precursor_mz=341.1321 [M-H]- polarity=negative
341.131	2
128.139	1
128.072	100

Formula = C16H20F2N2O4
Groups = carboxylic acid, urea, benzene ring, piperidine
Smiles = CC(NC(=O)N1CCC(C(=O)O)CC1)c1cccc(OC(F)F)c1
Name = 1-({1-[3-(difluoromethoxy)phenyl]ethyl}carbamoyl)piperidine-4-carboxylic acid
Instrument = Bruker timsTOF Pro 2
Collision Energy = 20 eV
Ccs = 172.6
